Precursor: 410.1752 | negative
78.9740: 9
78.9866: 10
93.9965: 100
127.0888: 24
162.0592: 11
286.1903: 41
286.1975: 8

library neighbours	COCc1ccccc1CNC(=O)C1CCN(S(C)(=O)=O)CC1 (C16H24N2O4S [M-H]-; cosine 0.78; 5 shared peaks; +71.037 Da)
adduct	[M+HCOO]-
formula	C18H27N3O3S
smiles	CS(=O)(=O)N1CCC(C(=O)NCC2CCN(c3ccccc3)C2)CC1
instrument	Bruker timsTOF Pro 2
collision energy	60 eV
ccs	202.8
